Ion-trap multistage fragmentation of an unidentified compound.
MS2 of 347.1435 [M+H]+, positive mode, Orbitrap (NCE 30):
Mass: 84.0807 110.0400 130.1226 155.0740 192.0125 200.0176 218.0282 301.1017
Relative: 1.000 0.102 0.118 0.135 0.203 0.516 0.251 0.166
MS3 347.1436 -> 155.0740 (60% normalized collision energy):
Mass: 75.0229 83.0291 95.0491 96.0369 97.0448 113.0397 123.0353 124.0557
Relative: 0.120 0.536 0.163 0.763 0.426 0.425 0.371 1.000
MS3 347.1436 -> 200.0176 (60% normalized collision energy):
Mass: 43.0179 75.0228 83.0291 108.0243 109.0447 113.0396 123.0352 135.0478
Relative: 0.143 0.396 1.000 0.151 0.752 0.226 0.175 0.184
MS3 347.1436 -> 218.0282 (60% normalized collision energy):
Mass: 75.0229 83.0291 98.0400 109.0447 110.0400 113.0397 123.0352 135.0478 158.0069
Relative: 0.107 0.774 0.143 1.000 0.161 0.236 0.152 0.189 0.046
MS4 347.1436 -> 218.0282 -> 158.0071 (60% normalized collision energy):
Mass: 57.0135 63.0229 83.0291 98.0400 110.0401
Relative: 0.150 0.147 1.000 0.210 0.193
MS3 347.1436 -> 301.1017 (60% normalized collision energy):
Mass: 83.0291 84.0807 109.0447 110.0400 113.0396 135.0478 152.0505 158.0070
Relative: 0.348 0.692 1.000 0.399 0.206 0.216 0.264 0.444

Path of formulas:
C15H24FN2O4S+ -(C7H17NO2)-> C8H7FNO2S+
C15H24FN2O4S+ -(C7H15NO)-> C8H9FNO3S+ -(C2H4O2)-> C6H5FNOS+
C15H24FN2O4S+ -(C2H6O)-> C13H18FN2O3S+
What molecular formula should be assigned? C15H23FN2O4S. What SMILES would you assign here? CCOC1CCCN(S(=O)(=O)c2cc(F)ccc2NCCO)C1.
